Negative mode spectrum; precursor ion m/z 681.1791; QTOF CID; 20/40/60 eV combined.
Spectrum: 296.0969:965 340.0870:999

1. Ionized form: [2M-H]-
2. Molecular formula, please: C15H19NO6S
3. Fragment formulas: 340.0870 C15H18NO6S-, 296.0969 C14H18NO4S-
4. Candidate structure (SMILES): O=C(O)CC1CCCCN1S(=O)(=O)c1cccc2c1OCCO2
5. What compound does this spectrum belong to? 2-[1-(2,3-dihydro-1,4-benzodioxine-5-sulfonyl)piperidin-2-yl]acetic acid
